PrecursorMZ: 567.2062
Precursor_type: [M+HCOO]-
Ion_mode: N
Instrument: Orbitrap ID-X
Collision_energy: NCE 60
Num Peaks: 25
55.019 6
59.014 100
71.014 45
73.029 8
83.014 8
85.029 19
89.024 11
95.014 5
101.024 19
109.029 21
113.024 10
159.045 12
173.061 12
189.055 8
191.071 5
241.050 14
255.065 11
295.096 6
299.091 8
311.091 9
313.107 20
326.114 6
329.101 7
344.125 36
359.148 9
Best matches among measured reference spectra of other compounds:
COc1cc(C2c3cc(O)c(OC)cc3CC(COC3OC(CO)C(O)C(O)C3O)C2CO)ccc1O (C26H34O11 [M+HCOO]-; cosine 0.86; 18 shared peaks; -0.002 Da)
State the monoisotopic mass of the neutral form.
522.2101
Which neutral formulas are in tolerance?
C16H31F4N8O5P (-2.1 ppm), C20H27FN10O6 (-3.7 ppm), C26H34O11 (-4.0 ppm); 197 CHNOPSFCl formulas within 5 ppm
Give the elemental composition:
C26H34O11
Which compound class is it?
Lignans, neolignans and related compounds / Lignan glycosides
What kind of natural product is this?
Shikimates and Phenylpropanoids / Lignans
Record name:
Isolariciresinol 9'-O-glucoside
Give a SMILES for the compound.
c12cc(O)c(OC)cc1CC(CO)C(COC1OC(CO)C(O)C(O)C1O)C2c1ccc(O)c(OC)c1
Organisms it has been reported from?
Sedum sarmentosum, Eucalyptus globulus, among others
